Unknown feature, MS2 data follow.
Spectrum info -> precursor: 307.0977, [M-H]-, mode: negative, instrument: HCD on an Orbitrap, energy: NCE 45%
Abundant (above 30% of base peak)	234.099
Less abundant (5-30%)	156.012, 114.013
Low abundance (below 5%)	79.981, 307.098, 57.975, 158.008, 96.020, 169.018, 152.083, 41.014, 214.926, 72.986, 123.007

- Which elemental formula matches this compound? C12H16N6O2S
- Please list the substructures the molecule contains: amide
- Give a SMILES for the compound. C1CCCCc2nn(CC(=O)Nc3nnc(C)s3)c(=O)n21
